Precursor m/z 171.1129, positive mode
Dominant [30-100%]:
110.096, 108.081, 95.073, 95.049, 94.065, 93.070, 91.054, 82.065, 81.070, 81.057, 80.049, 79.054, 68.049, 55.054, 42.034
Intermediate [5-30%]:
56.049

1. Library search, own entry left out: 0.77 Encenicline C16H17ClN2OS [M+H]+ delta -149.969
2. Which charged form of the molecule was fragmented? [M+H]+
3. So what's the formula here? C8H14N2O2
4. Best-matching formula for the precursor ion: C8H15N2O2+
5. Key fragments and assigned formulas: 110.096 C7H12N+; 95.073 C6H9N+; 94.065 C6H8N+; 82.065 C5H8N+; 68.049 C4H6N+
6. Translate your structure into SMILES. NC1(C(=O)O)CN2CCC1CC2
7. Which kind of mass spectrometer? Orbitrap ID-X
8. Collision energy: 60% (normalized)
